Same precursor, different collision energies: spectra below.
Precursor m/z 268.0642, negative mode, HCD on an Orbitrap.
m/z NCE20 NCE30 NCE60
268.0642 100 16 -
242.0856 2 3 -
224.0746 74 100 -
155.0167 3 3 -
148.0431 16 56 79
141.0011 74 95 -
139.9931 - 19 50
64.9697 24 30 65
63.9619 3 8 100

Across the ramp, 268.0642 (C12H14NO4S-) is the base peak at the low end and 63.9619 (O2S-) at the high end.
{"adduct": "[M-H]-", "fragments": "224.0746 C11H14NO2S-; 148.0431 C5H10NO2S-; 141.0011 C6H5O2S-; 139.9931 C6H4O2S-; 64.9697 HO2S-; 63.9619 O2S-", "formula": "C12H15NO4S", "smiles": "O=C(O)c1ccc(S(=O)(=O)N2CCCCC2)cc1"}
